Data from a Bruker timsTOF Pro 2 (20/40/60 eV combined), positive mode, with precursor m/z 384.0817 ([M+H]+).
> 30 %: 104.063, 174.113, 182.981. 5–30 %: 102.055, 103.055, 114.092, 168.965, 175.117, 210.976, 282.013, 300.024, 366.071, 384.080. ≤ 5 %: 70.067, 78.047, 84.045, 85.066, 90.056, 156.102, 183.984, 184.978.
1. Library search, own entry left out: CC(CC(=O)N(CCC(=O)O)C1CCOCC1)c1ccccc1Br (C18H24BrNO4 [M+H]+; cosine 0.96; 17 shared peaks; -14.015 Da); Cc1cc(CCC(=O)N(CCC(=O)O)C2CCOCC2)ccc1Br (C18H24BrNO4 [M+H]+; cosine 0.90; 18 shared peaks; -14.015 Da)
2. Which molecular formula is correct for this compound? C17H22BrNO4
3. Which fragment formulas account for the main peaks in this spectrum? 366.071 C17H21BrNO3+; 210.976 C9H8BrO+; 182.981 C8H8Br+; 174.113 C8H16NO3+; 168.965 C7H6Br+; 114.092 C6H12NO+; 104.063 C8H8+; 102.055 C4H8NO2+
4. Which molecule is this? 3-[3-(2-bromophenyl)-N-(oxan-4-yl)propanamido]propanoic acid
5. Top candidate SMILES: O=C(O)CCN(C(=O)CCc1ccccc1Br)C1CCOCC1
